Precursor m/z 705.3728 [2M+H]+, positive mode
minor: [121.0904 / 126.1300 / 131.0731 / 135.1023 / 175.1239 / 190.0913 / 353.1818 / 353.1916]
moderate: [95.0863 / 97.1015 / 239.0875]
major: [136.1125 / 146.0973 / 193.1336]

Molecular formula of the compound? C18H28N2O3S. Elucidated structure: Cc1cc(C)c(NC(=O)CNS(=O)(=O)CC2CCCCC2)c(C)c1. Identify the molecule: 2-(cyclohexylmethanesulfonamido)-N-(2,4,6-trimethylphenyl)acetamide. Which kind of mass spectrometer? Bruker timsTOF Pro 2. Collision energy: 60 eV. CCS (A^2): 266.8.
